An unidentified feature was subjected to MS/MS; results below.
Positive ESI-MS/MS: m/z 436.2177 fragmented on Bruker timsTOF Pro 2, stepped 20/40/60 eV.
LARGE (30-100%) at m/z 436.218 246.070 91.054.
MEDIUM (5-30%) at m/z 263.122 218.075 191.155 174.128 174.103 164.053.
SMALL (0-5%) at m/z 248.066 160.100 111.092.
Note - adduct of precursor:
[M+H]+
What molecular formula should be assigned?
C24H29N5OS
Q: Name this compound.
N-(1-benzylpiperidin-4-yl)-2-{[4-(3,4-dimethylphenyl)-4H-1,2,4-triazol-3-yl]sulfanyl}acetamide
Molecular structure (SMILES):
Cc1ccc(-n2cnnc2SCC(=O)NC2CCN(Cc3ccccc3)CC2)cc1C
